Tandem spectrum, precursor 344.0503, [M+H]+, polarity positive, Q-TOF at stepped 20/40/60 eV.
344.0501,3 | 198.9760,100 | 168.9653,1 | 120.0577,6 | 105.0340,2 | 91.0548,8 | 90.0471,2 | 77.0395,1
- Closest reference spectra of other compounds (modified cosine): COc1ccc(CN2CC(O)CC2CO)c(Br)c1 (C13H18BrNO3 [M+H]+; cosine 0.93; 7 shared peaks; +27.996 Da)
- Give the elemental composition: C14H18BrNO4
- What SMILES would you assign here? c1(CN2CC(O)CC2C(=O)OC)ccc(OC)cc1Br
- Compound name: methyl (2S,4R)-1-[(2-bromo-4-methoxyphenyl)methyl]-4-hydroxypyrrolidine-2-carboxylate
